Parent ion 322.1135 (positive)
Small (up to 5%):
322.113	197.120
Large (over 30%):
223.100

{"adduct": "[M+H]+", "formula": "C14H16FN5OS", "fragments": "223.100 C10H12FN4O+", "groups": "urea, pyrrolidine, thiophene", "smiles": "O=C(NCC1CC(F)CN1c1cccnn1)Nc1ccsc1", "instrument": "Bruker timsTOF Pro 2", "collision_energy": "20 eV", "ccs": "172.4"}
